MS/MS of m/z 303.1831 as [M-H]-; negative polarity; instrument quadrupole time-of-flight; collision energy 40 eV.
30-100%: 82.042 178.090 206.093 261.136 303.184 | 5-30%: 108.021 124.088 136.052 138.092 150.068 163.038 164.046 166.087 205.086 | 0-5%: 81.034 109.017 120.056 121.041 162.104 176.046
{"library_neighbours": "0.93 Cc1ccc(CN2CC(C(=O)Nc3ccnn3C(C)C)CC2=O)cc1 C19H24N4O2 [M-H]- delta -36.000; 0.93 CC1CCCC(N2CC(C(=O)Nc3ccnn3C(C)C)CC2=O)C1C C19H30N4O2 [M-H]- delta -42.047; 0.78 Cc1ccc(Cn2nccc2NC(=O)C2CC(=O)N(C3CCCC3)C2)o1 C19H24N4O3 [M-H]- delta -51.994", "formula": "C16H24N4O2", "fragments": "261.136 C13H17N4O2-, 206.093 C10H12N3O2-, 82.042 C3H4N3-", "groups": "amide, lactam, pyrazole", "smiles": "CC(C)n1nccc1NC(=O)C1CC(=O)N(C2CCCC2)C1"}
